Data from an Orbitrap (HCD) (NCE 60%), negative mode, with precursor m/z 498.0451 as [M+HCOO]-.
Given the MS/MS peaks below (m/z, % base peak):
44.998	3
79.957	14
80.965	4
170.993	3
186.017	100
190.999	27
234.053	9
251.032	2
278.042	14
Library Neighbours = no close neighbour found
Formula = C18H13F6NO4S
Fragments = 234.053 C13H7F3N-, 80.965 HO3S-, 79.957 O3S-
Name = BAY 59-3074
Smiles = N#Cc1c(Oc2cccc(OS(=O)(=O)CCCC(F)(F)F)c2)cccc1C(F)(F)F
